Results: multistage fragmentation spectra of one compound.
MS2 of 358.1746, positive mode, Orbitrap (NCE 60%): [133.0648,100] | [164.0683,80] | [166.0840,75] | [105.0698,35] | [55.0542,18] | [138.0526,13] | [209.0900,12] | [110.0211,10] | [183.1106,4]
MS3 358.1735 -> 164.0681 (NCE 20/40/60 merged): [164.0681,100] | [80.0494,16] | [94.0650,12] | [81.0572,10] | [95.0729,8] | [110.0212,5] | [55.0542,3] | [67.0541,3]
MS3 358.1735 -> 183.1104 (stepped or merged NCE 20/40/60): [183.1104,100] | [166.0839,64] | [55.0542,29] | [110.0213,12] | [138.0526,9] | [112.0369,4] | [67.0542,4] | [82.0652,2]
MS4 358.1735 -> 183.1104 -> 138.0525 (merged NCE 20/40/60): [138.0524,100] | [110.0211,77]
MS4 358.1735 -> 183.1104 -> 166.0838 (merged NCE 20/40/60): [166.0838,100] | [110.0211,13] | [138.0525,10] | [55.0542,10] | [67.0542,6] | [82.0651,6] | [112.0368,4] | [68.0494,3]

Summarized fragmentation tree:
C17H23F3N3O2+ -(C10H14N2O2)-> C7H9F3N+
C17H23F3N3O2+ -(C10H9NO2)-> C7H14F3N2+ -(C2H7N)-> C5H7F3N+
C17H23F3N3O2+ -(C10H9NO2)-> C7H14F3N2+ -(H3N)-> C7H11F3N+
ADDUCT: [M+H]+
FORMULA: C17H22F3N3O2
SMILES: C(=O)(NCC1CCN(CC(F)(F)F)C1)NC1c2ccccc2CC1O
